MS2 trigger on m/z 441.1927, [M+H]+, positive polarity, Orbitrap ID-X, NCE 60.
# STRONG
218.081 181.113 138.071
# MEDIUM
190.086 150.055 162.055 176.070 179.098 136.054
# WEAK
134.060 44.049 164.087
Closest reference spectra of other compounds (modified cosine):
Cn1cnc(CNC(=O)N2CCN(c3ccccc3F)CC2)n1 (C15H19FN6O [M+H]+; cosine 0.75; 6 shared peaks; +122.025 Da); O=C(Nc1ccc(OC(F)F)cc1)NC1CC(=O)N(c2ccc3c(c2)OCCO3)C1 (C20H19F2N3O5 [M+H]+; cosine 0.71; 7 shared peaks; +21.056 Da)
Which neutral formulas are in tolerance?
C23H25FN4O4 (-1.3 ppm), C13H31F2N4O8P (+1.5 ppm), C19H34Cl2N2O5 (+2.1 ppm), C20H26F2N4O5 (-3.9 ppm), C23H30F2O4S (+4.9 ppm); 91 CHNOPSFCl formulas within 5 ppm
Chemical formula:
C23H25FN4O4
Can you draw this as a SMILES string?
N(C(=O)N1CCN(c2ccc(F)cc2)CC1)C1CC(=O)N(c2ccc3c(c2)OCCO3)C1
